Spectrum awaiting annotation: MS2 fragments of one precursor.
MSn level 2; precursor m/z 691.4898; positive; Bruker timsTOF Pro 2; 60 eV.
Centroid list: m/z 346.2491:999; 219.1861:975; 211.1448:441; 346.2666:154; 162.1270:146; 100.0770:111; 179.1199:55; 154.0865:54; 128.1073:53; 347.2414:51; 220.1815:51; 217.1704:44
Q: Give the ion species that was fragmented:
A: [2M+H]+
Q: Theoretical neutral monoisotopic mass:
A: 345.2416
Q: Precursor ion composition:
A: C40H63N6O4+
Q: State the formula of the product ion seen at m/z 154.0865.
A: C8H12NO2+
Q: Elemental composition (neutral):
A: C20H31N3O2
Q: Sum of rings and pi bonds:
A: 7
Q: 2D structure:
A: COC1CNC(C(=O)N2CCCN(CCCc3ccccc3)CC2)C1
Q: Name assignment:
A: 1-[(2R,4S)-4-methoxypyrrolidine-2-carbonyl]-4-(3-phenylpropyl)-1,4-diazepane
